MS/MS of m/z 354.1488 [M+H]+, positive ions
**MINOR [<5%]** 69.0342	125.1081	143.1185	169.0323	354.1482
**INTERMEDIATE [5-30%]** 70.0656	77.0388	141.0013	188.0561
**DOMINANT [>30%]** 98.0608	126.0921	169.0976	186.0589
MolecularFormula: C16H23N3O4S
Do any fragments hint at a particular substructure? 77.0388 = phenyl, 70.0656 = pyrrolinium (proline/pyrrolidine immonium)
Structure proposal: O=C(NCCCN1CCCC1=O)NCCS(=O)(=O)c1ccccc1
Exam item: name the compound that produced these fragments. 1-[2-(benzenesulfonyl)ethyl]-3-[3-(2-oxopyrrolidin-1-yl)propyl]urea
Instrument: Bruker timsTOF Pro 2
Collision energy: stepped 20/40/60 eV
CCS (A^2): 180.5
